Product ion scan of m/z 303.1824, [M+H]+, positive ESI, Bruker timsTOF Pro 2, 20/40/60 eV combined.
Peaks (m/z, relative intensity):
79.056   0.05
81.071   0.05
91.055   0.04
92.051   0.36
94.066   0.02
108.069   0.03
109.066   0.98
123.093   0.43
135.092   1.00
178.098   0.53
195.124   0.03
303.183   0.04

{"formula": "C16H22N4O2", "fragments": "178.098 C9H12N3O+, 135.092 C8H11N2+, 123.093 C7H11N2+, 109.066 C7H9O+, 92.051 C6H6N+", "smiles": "Cc1ccc(C(C)NC(=O)NCc2cccnc2N(C)C)o1"}
